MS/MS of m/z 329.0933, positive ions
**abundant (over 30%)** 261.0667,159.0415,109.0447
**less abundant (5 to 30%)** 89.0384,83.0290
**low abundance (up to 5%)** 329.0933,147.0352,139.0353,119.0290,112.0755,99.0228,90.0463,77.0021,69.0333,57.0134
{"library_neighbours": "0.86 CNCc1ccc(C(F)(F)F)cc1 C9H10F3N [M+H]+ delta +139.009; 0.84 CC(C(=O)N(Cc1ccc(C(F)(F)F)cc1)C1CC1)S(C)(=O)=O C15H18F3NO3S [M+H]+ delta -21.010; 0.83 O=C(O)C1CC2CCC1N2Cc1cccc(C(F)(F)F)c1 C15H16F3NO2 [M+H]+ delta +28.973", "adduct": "[M+H]+", "formula": "C15H15F3N2OS", "fragments": "261.0667 C11H12F3N2S+; 159.0415 C8H6F3+; 109.0447 C7H6F+", "name": "GNF-Pf-2365", "smiles": "O=C(C1CC1)N1CCN=C1SCc1ccc(C(F)(F)F)cc1", "instrument": "Orbitrap ID-X, MSn scans merged into one pseudo-MS2", "collision_energy": "merged NCE 20/30/40/60"}
